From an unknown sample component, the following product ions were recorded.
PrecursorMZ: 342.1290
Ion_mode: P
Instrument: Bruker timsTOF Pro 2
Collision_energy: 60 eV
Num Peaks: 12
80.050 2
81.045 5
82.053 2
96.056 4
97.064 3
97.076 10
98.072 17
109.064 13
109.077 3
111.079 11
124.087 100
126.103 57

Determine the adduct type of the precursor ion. [M+H]+
Mass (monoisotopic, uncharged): 341.1209
Ion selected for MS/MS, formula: C15H21FN3O3S+
Main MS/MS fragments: 126.103 C6H12N3+, 124.087 C6H10N3+, 98.072 C4H8N3+
Propose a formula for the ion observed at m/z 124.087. C6H10N3+
The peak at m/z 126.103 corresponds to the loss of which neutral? C9H9FO3S
Neutral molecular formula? C15H20FN3O3S
Rings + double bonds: 7
Substructure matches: aniline nitrogen, sulfonamide, benzene ring, pyrazole, aryl fluoride
Structure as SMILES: c1(CC)cc(NS(=O)(=O)c2cc(F)ccc2OC(C)C)n(C)n1
